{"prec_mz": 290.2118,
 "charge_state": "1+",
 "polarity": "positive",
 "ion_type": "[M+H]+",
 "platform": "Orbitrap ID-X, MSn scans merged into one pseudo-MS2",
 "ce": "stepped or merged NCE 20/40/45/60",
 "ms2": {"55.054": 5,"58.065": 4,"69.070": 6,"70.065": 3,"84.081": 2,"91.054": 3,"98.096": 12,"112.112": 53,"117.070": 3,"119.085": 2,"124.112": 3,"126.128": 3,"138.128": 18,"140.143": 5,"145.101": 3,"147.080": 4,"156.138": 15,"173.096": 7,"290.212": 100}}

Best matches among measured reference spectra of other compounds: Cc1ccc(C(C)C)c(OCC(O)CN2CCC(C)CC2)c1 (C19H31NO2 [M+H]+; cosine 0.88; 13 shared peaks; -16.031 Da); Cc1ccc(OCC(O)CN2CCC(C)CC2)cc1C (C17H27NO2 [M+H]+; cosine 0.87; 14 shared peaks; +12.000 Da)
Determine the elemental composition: C18H27NO2
What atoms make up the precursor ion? C18H28NO2+
Give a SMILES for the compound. CC1CCCN(CC(O)COc2ccc3c(c2)CCC3)C1
